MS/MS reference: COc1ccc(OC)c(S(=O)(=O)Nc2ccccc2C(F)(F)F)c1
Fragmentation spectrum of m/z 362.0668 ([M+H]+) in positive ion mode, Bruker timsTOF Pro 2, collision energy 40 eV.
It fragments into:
# MZ;Height %
77.0391;100
79.0545;31
81.0704;11
92.0264;31
94.0422;29
105.0345;7
107.0499;94
109.0657;62
123.0449;62
125.0600;19
135.0554;8
137.0604;14
138.0683;84
153.0554;9
160.0373;10
161.0451;12
CCS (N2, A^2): 171.8
